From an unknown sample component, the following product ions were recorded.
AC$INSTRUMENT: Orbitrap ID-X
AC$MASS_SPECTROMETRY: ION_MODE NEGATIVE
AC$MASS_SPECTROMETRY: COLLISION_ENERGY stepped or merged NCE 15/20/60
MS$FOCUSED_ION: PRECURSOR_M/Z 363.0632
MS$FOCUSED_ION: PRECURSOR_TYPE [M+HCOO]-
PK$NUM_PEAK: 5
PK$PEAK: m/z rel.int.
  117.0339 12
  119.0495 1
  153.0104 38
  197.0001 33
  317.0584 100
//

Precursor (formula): C18H16ClO6-
Top-ranked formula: C17H15ClO4
Unsaturation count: 10
Structure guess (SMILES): O=C(C=Cc1ccc(Cl)c(O)c1)OCCc1cccc(O)c1
